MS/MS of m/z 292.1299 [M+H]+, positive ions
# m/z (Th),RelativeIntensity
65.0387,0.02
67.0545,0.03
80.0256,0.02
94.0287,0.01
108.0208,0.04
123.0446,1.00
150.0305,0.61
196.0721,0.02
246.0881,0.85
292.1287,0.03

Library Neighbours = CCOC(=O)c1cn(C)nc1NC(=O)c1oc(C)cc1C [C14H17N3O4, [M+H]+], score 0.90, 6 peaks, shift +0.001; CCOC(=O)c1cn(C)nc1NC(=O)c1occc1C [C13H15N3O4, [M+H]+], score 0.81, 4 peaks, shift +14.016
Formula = C14H17N3O4
Fragments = 246.0881 C12H12N3O3+, 150.0305 C6H4N3O2+, 123.0446 C7H7O2+, 108.0208 C4H2N3O+, 67.0545 C5H7+
Groups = ester, amide, furan, pyrazole
Smiles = CCOC(=O)c1cn(C)nc1NC(=O)c1ccc(CC)o1
Instrument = Bruker timsTOF Pro 2
Collision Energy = 20/40/60 eV combined
Ccs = 166.3
